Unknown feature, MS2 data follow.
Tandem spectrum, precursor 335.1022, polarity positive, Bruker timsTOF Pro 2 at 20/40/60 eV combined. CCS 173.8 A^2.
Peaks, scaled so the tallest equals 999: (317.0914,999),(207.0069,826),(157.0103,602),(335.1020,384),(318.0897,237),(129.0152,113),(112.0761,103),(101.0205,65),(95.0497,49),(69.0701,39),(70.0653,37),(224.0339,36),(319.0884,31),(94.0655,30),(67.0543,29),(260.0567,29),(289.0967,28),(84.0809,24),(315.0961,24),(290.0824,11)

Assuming [M+H]+, what neutral mass results? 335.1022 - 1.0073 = 334.0949 Da.
Taking C14H14F4N2O3 from the 93 candidates at 10 ppm (+2.6 ppm error, RDBE 7).
Fragment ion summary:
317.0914 C14H13F4N2O2+, loss of water (H2O)
207.0069 C8H3F4O2+, loss of C6H12N2O
129.0152 C6H3F2O+, loss of C8H12F2N2O2
112.0761 C6H10NO+, loss of C8H5F4NO2
95.0497 C6H7O+, loss of C8H8F4N2O2
70.0653 C4H8N+, loss of C10H7F4NO3
69.0701 C5H9+, loss of C9H6F4N2O3
Likely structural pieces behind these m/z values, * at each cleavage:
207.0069 *C(=O)c1c(F)ccc(OC(F)F)c1F
129.0152 *Oc1ccc(F)c(*)c1F
112.0761 *CC1CCCC(=O)N1
Our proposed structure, O=C1CCCC(CNC(=O)c2c(F)ccc(OC(F)F)c2F)N1, matches the formula C14H14F4N2O3.
